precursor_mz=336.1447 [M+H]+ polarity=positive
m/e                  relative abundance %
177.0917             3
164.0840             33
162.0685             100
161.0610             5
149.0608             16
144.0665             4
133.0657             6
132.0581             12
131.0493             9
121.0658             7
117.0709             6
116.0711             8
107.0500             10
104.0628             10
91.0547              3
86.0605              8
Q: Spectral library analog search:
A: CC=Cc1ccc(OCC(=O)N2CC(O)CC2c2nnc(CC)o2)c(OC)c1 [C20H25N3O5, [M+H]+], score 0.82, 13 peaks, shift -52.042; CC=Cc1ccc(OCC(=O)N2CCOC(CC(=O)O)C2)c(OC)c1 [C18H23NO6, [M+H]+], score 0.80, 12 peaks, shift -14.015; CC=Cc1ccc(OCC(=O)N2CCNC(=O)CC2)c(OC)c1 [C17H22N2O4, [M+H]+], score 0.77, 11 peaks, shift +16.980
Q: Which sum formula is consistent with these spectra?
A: C17H21NO6
Q: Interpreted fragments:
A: 164.0840 C10H12O2+, 162.0685 C10H10O2+, 149.0608 C9H9O2+, 132.0581 C9H8O+, 131.0493 C9H7O+, 107.0500 C7H7O+, 104.0628 C8H8+, 86.0605 C4H8NO+
Q: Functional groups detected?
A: carboxylic acid, amide, methoxy, benzene ring, morpholine
Q: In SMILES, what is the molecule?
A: CC=Cc1ccc(OCC(=O)N2CCOCC2C(=O)O)c(OC)c1
Q: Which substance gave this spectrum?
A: 4-{2-[2-methoxy-4-(prop-1-en-1-yl)phenoxy]acetyl}morpholine-3-carboxylic acid
Q: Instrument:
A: Bruker timsTOF Pro 2
Q: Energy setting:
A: 40 eV
Q: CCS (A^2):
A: 182.4
